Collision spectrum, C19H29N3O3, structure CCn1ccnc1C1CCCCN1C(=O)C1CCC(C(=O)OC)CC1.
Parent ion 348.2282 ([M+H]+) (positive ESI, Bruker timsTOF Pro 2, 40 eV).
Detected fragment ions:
M/Z	Abundance
97.0764	1.000
163.1235	0.807
81.0706	0.425
84.0814	0.290
180.1501	0.279
111.0921	0.148
135.0921	0.135
109.0653	0.115
348.2292	0.091
141.0913	0.058
69.0456	0.042
79.0548	0.035
CCS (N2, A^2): 189.8
